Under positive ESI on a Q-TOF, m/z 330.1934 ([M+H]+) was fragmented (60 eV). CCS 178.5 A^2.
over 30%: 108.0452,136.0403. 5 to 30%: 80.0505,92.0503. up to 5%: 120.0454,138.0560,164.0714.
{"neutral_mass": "329.1852", "precursor_ion": "C17H24N5O2+", "formula": "C17H23N5O2", "groups": "amide, pyridine, piperidine", "smiles": "C(=O)(c1ccc(C)nc1OCC)N1CCCC(Cn2cncn2)C1"}
